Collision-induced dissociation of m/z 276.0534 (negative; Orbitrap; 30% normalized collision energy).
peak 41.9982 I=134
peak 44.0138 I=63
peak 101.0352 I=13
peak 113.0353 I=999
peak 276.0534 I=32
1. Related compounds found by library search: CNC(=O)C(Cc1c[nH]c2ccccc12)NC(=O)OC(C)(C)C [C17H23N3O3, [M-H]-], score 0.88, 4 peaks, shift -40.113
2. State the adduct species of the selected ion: [M-H]-
3. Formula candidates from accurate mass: C8H12ClF4N3O (+0.6 ppm), C11H8FN5O3 (-1.6 ppm), C8H14F3NO4S (+4.0 ppm), C13H12ClN3O2 (-4.1 ppm); 21 CHNOPSFCl formulas within 5 ppm
4. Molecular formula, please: C13H12ClN3O2
5. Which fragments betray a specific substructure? 41.9982 = cyanate
6. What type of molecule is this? Azolidines / Imidazolidines
7. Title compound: Necrostatin 2
8. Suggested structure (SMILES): N1C(=O)N(C)C(=O)C1Cc1c[nH]c2c(Cl)cccc12
